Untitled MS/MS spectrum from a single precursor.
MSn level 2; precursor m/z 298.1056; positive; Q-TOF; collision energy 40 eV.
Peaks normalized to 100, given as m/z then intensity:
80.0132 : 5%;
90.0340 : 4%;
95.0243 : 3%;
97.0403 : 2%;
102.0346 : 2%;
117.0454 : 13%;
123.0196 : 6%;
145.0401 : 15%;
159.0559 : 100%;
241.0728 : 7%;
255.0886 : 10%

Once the [M+H]+ adduct is accounted for, M = 298.1056 - 1.0073 = 297.0983 Da.
Mass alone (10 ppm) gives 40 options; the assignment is C13H11N7O2, error +3.0 ppm, RDBE 12.
Peak-by-peak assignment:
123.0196 C5H3N2O2+, loss of C8H9N5
95.0243 C4H3N2O+, loss of C9H9N5O
90.0340 C6H4N+, loss of C7H8N6O2
80.0132 C4H2NO+, loss of C9H10N6O
Observed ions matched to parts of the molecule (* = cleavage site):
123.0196 *C(=O)c1ccc(=O)[nH]n1
95.0243 *c1ccc(=O)[nH]n1
90.0340 *Nc1cccc(*)c1
Which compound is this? N-[3-(1-methyl-1H-1,2,3,4-tetrazol-5-yl)phenyl]-6-oxo-1,6-dihydropyridazine-3-carboxamide, C13H11N7O2, SMILES [nH]1nc(C(=O)Nc2cccc(-c3nnnn3C)c2)ccc1=O.
